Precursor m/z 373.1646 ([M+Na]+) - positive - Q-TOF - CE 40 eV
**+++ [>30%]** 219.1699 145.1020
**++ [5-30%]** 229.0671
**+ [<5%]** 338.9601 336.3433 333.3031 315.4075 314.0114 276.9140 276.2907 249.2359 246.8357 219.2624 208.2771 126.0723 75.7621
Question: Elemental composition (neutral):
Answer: C20H22N4O2
Question: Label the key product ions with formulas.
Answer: 145.1020 C11H13+
Question: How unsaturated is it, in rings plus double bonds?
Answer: 12
Question: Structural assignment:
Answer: Cc1oc(-c2cnn(C)c2)nc1C(=O)NC1(C)CCCc2ccccc21
